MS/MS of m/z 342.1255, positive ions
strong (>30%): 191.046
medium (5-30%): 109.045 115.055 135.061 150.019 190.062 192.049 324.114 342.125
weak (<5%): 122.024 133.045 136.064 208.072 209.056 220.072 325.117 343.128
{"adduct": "[M+H]+", "formula": "C18H16FN3O3", "neutral_losses": "H2O (water) to 324.114", "diagnostic_ions": "109.045 = fluorobenzyl", "groups": "amide; benzene ring; furan; pyrimidine; aryl fluoride", "smiles": "Cc1oc2ncn(C)c(=O)c2c1C(=O)NC1CC1c1ccc(F)cc1", "instrument": "Bruker timsTOF Pro 2", "collision_energy": "stepped 20/40/60 eV", "ccs": "182.3"}
